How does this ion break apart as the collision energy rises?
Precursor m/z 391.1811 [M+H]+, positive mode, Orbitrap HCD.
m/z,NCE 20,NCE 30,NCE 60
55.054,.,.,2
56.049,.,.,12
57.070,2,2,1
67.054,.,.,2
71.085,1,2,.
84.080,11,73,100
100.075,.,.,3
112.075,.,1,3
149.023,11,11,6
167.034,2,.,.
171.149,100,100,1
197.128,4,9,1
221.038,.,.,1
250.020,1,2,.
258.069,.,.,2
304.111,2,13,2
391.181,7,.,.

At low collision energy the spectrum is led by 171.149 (C9H19N2O+); at high energy, 84.080 (C5H10N+) takes over.
Q: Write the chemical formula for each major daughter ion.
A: 304.111 C15H18N3O2S+; 171.149 C9H19N2O+; 84.080 C5H10N+; 56.049 C3H6N+
Q: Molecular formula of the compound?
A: C19H26N4O3S
Q: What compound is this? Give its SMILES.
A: COc1cc2nc(C)sc2cc1NC(=O)N1CCCC1CN1CCOCC1
